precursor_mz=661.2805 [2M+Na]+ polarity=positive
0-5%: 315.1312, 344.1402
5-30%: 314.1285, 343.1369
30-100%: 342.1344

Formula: C15H18FN5O2
Precursor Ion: C30H36F2N10NaO4+
Instrument: Bruker timsTOF Pro 2
Collision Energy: 20 eV
Ccs: 248.9
